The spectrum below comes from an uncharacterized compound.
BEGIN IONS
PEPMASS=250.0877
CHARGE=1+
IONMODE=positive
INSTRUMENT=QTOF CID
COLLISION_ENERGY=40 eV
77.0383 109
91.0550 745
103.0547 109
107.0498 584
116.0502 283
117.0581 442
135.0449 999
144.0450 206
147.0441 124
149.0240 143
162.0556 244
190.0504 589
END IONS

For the [M+H]+ case the neutral comes to 250.0877 - 1.0073 = 249.0804 Da.
19 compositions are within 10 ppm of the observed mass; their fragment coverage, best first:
C13H12FNO3 +1.2 ppm, 100%
C6H12FN7OS -1.5 ppm, 100%
C7H13FN5O2P +5.4 ppm, 100%
C8H13ClFN5O +4.6 ppm, 98%
Equal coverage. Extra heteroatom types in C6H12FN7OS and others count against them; C13H12FNO3 stands (+1.2 ppm, RDBE 8).
Key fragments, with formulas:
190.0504 C10H8NO3+, loss of C3H5F
147.0441 C9H7O2+, loss of C4H6FNO
107.0498 C4H8FO2+, loss of C9H5NO
103.0547 C8H7+, loss of C5H6FNO3
77.0383 C6H5+, loss of C7H8FNO3; phenyl
Substructures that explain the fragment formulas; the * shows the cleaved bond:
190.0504 *OC(=O)c1ccc(-c2cnco2)cc1
147.0441 *CCOC(=O)c1ccc(*)cc1
107.0498 *C(=O)OCCCF
77.0383 *c1ccc(*)cc1
With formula C13H12FNO3, the structure that explains the spectrum is O=C(OCCCF)c1ccc(-c2cnco2)cc1.
